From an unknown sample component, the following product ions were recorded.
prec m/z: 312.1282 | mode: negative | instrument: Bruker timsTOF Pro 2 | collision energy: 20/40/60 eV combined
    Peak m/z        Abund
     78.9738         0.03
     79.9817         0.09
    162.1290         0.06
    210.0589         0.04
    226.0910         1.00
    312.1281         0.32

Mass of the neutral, [M-H]- basis: 312.1282 + 1.0073 = 313.1355 Da
Within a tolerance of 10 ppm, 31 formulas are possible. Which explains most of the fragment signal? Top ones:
C14H21FN3O2P -0.2 ppm, 100%
C15H23NO4S +2.2 ppm, 100%
C8H20FN7O3S +7.2 ppm, 100%
Rather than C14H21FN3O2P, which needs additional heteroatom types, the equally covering C15H23NO4S is selected (+2.2 ppm, RDBE 5).
Given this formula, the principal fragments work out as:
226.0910 C11H16NO2S-, loss of C4H6O2
210.0589 C10H12NO2S-, loss of C5H10O2
79.9817 H2NO2S-, loss of C15H20O2
Putative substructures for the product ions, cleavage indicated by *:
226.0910 *NS(=O)(=O)c1cc(C(C)(C)C)ccc1C
79.9817 *NS(*)(=O)=O
The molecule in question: 4-(5-tert-butyl-2-methylbenzenesulfonamido)butanoic acid (C15H23NO4S), SMILES Cc1ccc(C(C)(C)C)cc1S(=O)(=O)NCCCC(=O)O.
